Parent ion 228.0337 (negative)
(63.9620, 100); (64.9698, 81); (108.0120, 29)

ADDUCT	[M-H]-
FORMULA	C9H11NO4S
FRAGMENTS	108.0120 C2H6NO2S-, 64.9698 HO2S-, 63.9620 O2S-
SMILES	CN(C)S(=O)(=O)c1cccc(C(=O)O)c1
INSTRUMENT	Orbitrap ID-X
COLLISION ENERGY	NCE 60%
